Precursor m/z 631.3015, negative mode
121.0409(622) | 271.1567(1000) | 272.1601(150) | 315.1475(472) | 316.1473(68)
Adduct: [2M-H]-
Formula: C16H20N4O3
Groups: carboxylic acid; amide; pyridine; pyrazole
Smiles: CCC(NC(=O)c1cccc(C(=O)O)n1)c1c(C)nn(C)c1C
Instrument: Bruker timsTOF Pro 2
Collision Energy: 40 eV
Ccs: 240.8
